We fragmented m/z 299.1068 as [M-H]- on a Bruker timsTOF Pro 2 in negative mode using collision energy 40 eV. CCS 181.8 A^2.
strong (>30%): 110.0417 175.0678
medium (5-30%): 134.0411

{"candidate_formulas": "C12H22ClFO5 (+0.3 ppm), C16H16F4O (+1.2 ppm), C14H13FN6O (+2.0 ppm), C10H18F2N2O6 (+2.6 ppm), C15H21ClO4 (+4.1 ppm); 43 CHNOPSFCl formulas within 10 ppm", "formula": "C14H13FN6O", "groups": "amide; benzene ring; pyrazole; aryl fluoride", "smiles": "Cc1cc(C(=O)NCc2nnc[nH]2)nn1-c1cccc(F)c1"}
